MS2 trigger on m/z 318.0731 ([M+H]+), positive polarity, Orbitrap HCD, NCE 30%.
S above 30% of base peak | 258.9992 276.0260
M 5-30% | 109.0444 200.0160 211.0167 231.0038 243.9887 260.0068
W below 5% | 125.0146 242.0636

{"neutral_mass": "317.0657", "precursor_ion": "C15H16N3OS2+", "fragments": "276.0260 C12H10N3OS2+; 260.0068 C12H8N2OS2+; 258.9992 C12H7N2OS2+; 243.9887 C12H6NOS2+; 231.0038 C11H7N2S2+", "neutral_losses": "C3H6 (propene) to 276.0260", "formula": "C15H15N3OS2", "rdbe": "10", "groups": "thioether; benzene ring; thiophene; pyrimidine", "smiles": "CC(C)Sc1nc2sc(-c3ccccc3)cc2c(=O)n1N", "name": "3-amino-2-(isopropylsulfanyl)-6-phenylthieno[2,3-d]pyrimidin-4(3H)-one"}
